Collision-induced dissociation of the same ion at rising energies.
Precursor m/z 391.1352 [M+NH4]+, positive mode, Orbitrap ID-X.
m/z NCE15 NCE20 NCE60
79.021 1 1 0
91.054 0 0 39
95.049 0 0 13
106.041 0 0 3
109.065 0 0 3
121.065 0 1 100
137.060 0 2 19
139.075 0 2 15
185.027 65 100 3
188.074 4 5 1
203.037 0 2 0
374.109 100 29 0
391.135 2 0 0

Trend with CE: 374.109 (C16H24NO5S2+) dominant early, 121.065 (C8H9O+) dominant late.
Q: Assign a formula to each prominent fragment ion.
374.109 C16H24NO5S2+; 185.027 C8H9O3S+; 121.065 C8H9O+; 91.054 C7H7+
Based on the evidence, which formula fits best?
C16H23NO5S2
Write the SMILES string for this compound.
COc1ccc(S(=O)(=O)N2CCCC3(CCS(=O)(=O)C3)C2)c(C)c1
